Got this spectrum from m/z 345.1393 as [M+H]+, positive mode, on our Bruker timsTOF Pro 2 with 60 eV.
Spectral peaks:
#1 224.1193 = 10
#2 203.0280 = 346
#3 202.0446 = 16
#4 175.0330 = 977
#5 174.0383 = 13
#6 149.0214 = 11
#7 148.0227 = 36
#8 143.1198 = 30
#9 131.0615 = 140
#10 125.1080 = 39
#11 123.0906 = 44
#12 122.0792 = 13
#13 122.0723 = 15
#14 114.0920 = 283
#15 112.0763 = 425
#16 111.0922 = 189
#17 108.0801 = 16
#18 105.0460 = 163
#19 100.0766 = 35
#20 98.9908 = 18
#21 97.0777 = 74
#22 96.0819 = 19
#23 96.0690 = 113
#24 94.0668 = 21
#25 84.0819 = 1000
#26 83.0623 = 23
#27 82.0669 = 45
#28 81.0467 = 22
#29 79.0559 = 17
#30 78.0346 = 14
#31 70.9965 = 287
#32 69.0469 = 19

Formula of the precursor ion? C17H21N4O2S+. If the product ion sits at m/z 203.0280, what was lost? C7H14N2O. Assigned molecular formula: C17H20N4O2S. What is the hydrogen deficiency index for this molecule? 10. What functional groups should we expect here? amide, pyridine, piperidine, thiazole. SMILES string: CNC(=O)C1CCCN(C(=O)Cc2csc(-c3cccnc3)n2)C1.
